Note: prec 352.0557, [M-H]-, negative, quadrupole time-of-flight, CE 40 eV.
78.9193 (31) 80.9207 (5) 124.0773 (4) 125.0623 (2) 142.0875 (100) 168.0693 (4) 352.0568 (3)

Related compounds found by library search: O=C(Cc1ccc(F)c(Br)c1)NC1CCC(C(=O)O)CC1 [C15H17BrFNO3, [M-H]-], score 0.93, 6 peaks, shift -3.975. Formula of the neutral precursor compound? C16H20BrNO3. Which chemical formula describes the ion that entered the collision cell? C16H19BrNO3-. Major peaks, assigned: 142.0875 C7H12NO2-, 124.0773 C7H10NO-, 78.9193 Br-. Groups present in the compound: carboxylic acid; amide; benzene ring; aryl bromide. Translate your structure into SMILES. Cc1ccc(CC(=O)NC2CCC(C(=O)O)CC2)cc1Br.
